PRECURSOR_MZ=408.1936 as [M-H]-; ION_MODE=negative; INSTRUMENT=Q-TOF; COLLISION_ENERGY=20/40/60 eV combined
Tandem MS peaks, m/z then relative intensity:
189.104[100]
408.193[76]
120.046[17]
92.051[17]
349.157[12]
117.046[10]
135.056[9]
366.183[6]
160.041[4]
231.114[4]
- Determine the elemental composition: C23H27N3O4
- Molecular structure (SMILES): COc1ccc(C(CC(=O)Nc2ccccc2C(=O)N2CCCC2)NC(C)=O)cc1
- Substance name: 3-acetamido-3-(4-methoxyphenyl)-N-[2-(pyrrolidine-1-carbonyl)phenyl]propanamide
